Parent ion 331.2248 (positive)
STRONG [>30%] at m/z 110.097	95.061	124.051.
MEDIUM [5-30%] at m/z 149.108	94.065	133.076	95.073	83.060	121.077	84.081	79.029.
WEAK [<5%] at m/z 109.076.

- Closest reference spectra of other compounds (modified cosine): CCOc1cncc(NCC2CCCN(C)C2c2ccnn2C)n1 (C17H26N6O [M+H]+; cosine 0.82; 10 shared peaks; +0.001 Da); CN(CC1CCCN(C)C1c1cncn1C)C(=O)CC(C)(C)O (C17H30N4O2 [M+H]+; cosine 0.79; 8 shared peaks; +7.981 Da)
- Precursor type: [M+H]+
- Neutral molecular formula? C17H26N6O
- What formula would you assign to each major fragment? 149.108 C9H13N2+, 124.051 C5H6N3O+, 110.097 C7H12N+, 95.061 C5H7N2+, 94.065 C6H8N+
- Which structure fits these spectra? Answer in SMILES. c1cnn(C)c1C1C(CNc2cc(OCC)ncn2)CCCN1C
- Which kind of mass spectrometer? Bruker timsTOF Pro 2
- Which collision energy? 60 eV
- Collision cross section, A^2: 179.7
